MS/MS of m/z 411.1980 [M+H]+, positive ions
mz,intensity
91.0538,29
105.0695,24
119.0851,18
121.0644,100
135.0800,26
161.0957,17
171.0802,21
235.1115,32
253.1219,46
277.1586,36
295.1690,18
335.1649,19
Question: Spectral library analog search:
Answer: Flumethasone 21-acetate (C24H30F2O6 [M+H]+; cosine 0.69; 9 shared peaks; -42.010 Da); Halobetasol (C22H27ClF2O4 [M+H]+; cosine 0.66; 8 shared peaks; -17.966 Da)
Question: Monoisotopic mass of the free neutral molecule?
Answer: 410.1905
Question: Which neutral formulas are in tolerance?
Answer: C26H23FN4 (+0.1 ppm), C22H28F2O5 (+0.6 ppm), C20H30F4O2S (+1.1 ppm), C16H32FN4O3PS (-2.3 ppm), C13H27F5N6OS (+4.9 ppm); 58 CHNOPSFCl formulas within 5 ppm
Question: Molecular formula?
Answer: C22H28F2O5
Question: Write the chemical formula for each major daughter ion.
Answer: 253.1219 C17H17O2+; 135.0800 C9H11O+; 121.0644 C8H9O+; 105.0695 C8H9+; 91.0538 C7H7+
Question: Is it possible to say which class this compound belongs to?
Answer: Hydroxysteroids
Question: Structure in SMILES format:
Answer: CC12CC(O)C3(F)C(CC(F)C4=CC(=O)C=CC43C)C1CC(C)C2(O)C(=O)CO
Question: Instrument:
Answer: Orbitrap ID-X, MSn scans merged into one pseudo-MS2
Question: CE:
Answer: stepped or merged NCE 15/20/40/60
